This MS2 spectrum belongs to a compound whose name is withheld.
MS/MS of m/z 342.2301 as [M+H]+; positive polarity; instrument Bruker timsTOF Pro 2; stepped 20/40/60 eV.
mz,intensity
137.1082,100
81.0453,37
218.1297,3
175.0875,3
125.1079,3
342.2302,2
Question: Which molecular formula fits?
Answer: C19H27N5O
Question: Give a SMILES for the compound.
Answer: CC(C)Cn1cc(CNCC2CC(=O)N(C)C2c2cccnc2)cn1
